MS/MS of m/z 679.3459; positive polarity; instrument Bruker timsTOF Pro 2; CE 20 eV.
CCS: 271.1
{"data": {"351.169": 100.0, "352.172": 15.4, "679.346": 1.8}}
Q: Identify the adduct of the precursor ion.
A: [2M+Na]+
Q: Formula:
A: C19H24N2O3
